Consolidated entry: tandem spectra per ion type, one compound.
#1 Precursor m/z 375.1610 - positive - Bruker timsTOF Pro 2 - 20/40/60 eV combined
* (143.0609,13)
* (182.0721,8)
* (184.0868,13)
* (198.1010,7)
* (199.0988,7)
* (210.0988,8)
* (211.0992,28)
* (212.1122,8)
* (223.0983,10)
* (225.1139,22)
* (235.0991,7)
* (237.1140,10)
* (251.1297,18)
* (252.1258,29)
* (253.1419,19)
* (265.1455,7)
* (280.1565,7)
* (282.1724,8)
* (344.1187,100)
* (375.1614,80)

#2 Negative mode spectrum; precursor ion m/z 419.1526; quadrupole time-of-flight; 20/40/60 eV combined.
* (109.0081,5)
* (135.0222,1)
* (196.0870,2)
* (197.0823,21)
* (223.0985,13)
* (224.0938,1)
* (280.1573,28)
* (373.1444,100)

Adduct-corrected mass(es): 374.1537 from 375.1610 as [M+H]+; 374.1544 from 419.1526 as [M+HCOO]-.
formula: C17H22N6O2S
fragments: from the [M+H]+ precursor, 344.1187 C16H18N5O2S+; 252.1258 C14H14N5+; 251.1297 C15H15N4+; 225.1139 C13H13N4+; 211.0992 C12H11N4+
smiles: CNS(=O)(=O)NC1CCN(c2nc3cc(C)nn3c3ccccc23)CC1
